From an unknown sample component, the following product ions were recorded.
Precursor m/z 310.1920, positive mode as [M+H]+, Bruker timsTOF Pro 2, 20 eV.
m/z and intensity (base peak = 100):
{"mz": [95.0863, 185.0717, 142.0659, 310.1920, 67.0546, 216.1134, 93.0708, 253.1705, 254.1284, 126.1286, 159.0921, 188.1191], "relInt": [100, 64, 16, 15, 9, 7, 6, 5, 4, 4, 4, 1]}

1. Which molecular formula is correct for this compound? C19H23N3O
2. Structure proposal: CN(C(=O)NCc1cccc2cccnc12)C(C1CC1)C1CC1
